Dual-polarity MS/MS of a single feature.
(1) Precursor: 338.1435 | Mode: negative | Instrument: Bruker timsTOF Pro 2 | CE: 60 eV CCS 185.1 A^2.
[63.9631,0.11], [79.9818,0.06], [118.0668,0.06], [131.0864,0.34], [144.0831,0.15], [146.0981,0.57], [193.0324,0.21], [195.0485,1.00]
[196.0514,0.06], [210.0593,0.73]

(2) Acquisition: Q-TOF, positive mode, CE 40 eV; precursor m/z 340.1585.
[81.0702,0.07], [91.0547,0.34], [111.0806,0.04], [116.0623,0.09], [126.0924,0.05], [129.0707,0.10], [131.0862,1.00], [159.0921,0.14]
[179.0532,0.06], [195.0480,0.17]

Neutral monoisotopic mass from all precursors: 339.1508 from 338.1435 as [M-H]-; 339.1512 from 340.1585 as [M+H]+.
Molecular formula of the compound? C17H25NO4S. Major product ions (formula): from the [M+H]+ precursor, 195.0480 C10H11O2S+, 131.0862 C10H11+, 129.0707 C10H9+, 116.0623 C9H8+, 91.0547 C7H7+. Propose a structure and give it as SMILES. O=S(=O)(NCC1(CCO)CCOC1)c1ccc2c(c1)CCCC2.
